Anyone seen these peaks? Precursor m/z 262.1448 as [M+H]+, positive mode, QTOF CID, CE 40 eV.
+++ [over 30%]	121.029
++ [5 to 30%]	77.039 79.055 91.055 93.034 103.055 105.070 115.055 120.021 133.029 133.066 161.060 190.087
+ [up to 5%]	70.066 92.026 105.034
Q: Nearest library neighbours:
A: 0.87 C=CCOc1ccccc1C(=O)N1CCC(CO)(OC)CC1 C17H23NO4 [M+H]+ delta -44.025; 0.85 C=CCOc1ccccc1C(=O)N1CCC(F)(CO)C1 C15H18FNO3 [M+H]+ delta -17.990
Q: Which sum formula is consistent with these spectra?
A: C15H19NO3
Q: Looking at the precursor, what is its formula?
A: C15H20NO3+
Q: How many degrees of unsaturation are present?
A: 7
Q: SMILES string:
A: c1(C(=O)N2CC(COC)C2)ccccc1OCC=C
Q: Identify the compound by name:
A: 3-(methoxymethyl)-1-[2-(prop-2-en-1-yloxy)benzoyl]azetidine
